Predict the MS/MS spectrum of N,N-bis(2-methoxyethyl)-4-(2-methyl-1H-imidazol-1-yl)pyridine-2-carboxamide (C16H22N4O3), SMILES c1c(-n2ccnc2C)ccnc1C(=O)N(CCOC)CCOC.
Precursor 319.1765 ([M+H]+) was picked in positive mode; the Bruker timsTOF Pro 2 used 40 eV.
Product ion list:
+++ [> 30 %]: [158.0716 [C9H8N3+] / 159.0791 / 160.0872 [C9H10N3+] / 192.0897 [C10H12N2O2+] / 319.1772 [C16H23N4O3+]]
++ [5–30 %]: [83.0610 [C4H7N2+] / 119.0607 / 202.0980]
Collision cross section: 183.6
